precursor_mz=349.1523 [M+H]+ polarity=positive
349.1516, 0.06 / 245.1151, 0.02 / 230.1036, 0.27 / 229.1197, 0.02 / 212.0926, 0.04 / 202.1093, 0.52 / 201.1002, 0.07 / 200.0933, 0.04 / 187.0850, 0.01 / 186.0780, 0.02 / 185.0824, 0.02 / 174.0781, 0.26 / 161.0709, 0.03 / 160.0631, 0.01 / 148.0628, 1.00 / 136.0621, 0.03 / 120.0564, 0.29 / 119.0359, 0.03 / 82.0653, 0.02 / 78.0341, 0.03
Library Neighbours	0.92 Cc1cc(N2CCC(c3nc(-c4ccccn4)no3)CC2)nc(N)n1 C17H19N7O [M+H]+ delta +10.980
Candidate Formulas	C17H16N8O (+0.9 ppm), C18H27Cl2FO (+7.8 ppm), C15H24O9 (+8.6 ppm); 66 CHNOPSFCl formulas within 10 ppm
Formula	C17H16N8O
Groups	pyridine, piperidine, pyrazole, pyrimidine
Smiles	c1ccc(-c2noc(C3CCN(c4ncnc5[nH]ncc45)CC3)n2)nc1
Instrument	Bruker timsTOF Pro 2
Collision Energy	40 eV
Ccs	174.1
